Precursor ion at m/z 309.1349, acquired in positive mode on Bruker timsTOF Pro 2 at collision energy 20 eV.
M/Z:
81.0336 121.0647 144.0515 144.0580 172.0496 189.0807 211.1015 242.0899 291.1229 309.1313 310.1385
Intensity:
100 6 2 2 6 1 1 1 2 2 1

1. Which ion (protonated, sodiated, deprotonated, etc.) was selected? [M+H]+
2. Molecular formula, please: C17H16N4O2
3. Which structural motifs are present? amide, pyridine, furan, pyrazole
4. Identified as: N-cyclopropyl-N-[(furan-2-yl)methyl]-6-(1H-pyrazol-1-yl)pyridine-2-carboxamide
5. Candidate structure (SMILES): O=C(c1cccc(-n2cccn2)n1)N(Cc1ccco1)C1CC1
